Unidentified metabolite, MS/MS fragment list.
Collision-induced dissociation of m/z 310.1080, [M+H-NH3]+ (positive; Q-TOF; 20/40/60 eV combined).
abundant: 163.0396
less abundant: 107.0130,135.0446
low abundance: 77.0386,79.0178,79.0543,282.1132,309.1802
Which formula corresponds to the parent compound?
C18H18N2O4
SMILES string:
NC(=O)C(Cc1ccccc1)NC(=O)c1ccc2c(c1)OCCO2
